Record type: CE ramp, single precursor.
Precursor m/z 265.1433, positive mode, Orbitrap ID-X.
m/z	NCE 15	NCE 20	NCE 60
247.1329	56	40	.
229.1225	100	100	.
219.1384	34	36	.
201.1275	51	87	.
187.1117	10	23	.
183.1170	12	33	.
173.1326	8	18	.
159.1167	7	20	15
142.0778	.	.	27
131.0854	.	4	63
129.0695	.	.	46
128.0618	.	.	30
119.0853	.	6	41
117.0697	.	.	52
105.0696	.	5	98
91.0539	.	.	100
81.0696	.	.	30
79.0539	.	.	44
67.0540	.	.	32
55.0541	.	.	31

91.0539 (C7H7+) becomes the base peak at high energy, while 229.1225 (C15H17O2+) holds that role at low energy.
Adduct	[M+H-H2O]+
Fragments	247.1329 C15H19O3+, 229.1225 C15H17O2+, 219.1384 C14H19O2+, 201.1275 C14H17O+, 187.1117 C13H15O+, 183.1170 C14H15+, 173.1326 C13H17+, 159.1167 C12H15+
Formula	C15H22O5
Smiles	C12CCC(C)C(CCC(=O)O)C(C)(O)C1OC(=O)C2=C
